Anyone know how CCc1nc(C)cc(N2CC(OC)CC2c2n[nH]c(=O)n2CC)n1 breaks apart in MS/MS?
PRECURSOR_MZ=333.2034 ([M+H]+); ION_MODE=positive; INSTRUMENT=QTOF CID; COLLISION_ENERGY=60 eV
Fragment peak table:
94.0533	6
94.0655	5
95.0610	13
107.0608	8
121.0768	52
122.0840	47
124.0638	11
136.0514	26
138.1032	16
150.1031	55
162.1030	100
164.0825	6
178.0979	12
179.1059	27
188.1190	7
194.1292	8
